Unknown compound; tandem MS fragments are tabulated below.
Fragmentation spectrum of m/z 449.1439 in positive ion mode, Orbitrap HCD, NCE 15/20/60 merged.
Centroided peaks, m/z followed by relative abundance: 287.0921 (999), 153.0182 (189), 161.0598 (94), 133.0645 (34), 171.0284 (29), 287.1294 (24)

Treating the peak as [M+H]+ leaves a neutral of 449.1439 - 1.0073 = 448.1366 Da.
Formula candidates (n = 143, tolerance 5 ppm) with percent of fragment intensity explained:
C16H17FN10O5 -0.3 ppm, 100%
C22H24O10 -0.7 ppm, 98%
C17H21N8O5P -1.4 ppm, 100%
Equal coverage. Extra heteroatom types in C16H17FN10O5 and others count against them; C22H24O10 stands (-0.7 ppm, RDBE 11).
Fragment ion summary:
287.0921 C16H15O5+, loss of an anhydrohexose (C6H10O5)
161.0598 C10H9O2+, loss of C12H16O8
153.0182 C7H5O4+, loss of C15H20O6
133.0645 C9H9O+, loss of C13H16O9
Answer: Isosakuranin; C22H24O10; OC1C(O)C(CO)OC(Oc2cc(O)c3c(c2)OC(c2ccc(OC)cc2)CC3=O)C1O
A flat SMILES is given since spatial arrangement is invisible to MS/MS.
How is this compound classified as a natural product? Shikimates and Phenylpropanoids > Flavonoids > Flavanones
List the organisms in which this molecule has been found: Prunus verecunda, Prunus leveilleana, Prunus serrulata, among others
